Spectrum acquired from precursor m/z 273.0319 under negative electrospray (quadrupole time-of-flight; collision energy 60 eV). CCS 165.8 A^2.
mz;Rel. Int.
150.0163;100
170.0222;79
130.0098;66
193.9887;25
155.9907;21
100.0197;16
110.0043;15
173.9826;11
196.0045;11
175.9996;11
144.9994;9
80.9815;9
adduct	[M-H]-
neutral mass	274.0388
precursor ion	C11H8F3N2OS-
fragments	193.9887 C9H2F2NS-, 170.0222 C8H3F3N-, 155.9907 C9H2NS-, 150.0163 C8H2F2N-, 144.9994 C8H3NS-, 130.0098 C8HFN-, 100.0197 C7H2N-
formula	C11H9F3N2OS
rdbe	7
groups	amide, nitrile, thioether, benzene ring, trifluoromethyl
smiles	CNC(=O)CSc1ccc(C#N)c(C(F)(F)F)c1
